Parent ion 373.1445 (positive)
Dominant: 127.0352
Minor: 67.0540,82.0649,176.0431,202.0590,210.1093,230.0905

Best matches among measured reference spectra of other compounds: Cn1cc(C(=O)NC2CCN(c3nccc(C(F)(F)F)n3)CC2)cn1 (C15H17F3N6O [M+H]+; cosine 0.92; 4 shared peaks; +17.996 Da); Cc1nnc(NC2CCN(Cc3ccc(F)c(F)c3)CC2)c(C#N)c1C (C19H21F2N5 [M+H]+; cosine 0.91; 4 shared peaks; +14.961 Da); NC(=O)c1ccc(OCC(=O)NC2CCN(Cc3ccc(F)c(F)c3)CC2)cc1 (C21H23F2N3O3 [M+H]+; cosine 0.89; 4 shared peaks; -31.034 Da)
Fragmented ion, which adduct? [M+H]+
Composition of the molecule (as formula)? C17H17F5N4
Neutral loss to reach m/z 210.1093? C5H4F3N3
Resolved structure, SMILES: Fc1ccc(CN2CCC(Nc3ccc(C(F)(F)F)nn3)CC2)cc1F
MS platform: Orbitrap ID-X
Energy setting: 60% (normalized)
